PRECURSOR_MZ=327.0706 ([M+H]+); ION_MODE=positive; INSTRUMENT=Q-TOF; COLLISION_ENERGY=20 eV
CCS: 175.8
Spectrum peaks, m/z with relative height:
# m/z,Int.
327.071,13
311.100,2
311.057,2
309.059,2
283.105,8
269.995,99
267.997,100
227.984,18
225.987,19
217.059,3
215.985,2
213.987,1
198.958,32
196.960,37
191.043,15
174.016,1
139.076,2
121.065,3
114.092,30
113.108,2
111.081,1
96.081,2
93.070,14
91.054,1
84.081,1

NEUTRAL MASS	326.0630
PRECURSOR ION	C14H20BrN2O2+
FRAGMENTS	267.997 C11H11BrNO2+, 196.960 C8H6BrO+, 114.092 C6H12NO+
FORMULA	C14H19BrN2O2
RDBE	6
GROUPS	amide, benzene ring, aryl bromide
SMILES	CCCNC(=O)CCNC(=O)c1cc(C)cc(Br)c1
NAME	3-[(3-bromo-5-methylphenyl)formamido]-N-propylpropanamide
